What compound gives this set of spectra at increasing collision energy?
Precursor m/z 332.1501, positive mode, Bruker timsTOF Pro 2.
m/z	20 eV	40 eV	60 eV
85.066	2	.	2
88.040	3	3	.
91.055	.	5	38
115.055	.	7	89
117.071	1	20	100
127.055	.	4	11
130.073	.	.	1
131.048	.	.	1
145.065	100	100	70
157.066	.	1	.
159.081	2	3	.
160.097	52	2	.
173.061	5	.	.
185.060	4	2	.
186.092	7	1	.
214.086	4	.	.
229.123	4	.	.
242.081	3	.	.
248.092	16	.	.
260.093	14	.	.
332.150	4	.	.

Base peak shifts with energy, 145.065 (C10H9O+) first, then 117.071 (C9H9+) at the top of the ramp.
{"adduct": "[M+H]+", "fragments": "260.093 C14H14NO4+, 248.092 C13H14NO4+, 160.097 C7H14NO3+, 145.065 C10H9O+, 127.055 C10H7+, 117.071 C9H9+, 115.055 C9H7+, 91.055 C7H7+", "formula": "C18H21NO5", "smiles": "CC(C(=O)N(CC(=O)O)C1CCOCC1)c1cc2ccccc2o1", "name": "2-[2-(1-benzofuran-2-yl)-N-(oxan-4-yl)propanamido]acetic acid"}
